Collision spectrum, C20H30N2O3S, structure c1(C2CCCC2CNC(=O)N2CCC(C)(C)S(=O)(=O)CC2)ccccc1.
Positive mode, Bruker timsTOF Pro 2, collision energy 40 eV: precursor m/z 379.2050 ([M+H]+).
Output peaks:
91.0551|2%[C7H7+]  104.0171|24%[C3H6NOS+]  110.0278|7%  122.0278|100%[C3H8NO2S+]  157.0173|3%  178.0903|64%[C7H16NO2S+]
Collision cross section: 187.4
